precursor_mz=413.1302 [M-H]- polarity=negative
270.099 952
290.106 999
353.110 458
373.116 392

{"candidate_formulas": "C17H20F6N2O3 (-0.8 ppm), C16H25ClF2N2O6 (+1.3 ppm), C12H18F4N8O4 (-3.0 ppm); 90 CHNOPSFCl formulas within 5 ppm", "formula": "C17H20F6N2O3", "precursor_ion": "C17H19F6N2O3-", "smiles": "O=C(NCC1CCCCN1)c1cc(OCC(F)(F)F)ccc1OCC(F)(F)F", "name": "flecainide", "instrument": "Orbitrap ID-X", "collision_energy": "15% (normalized)"}
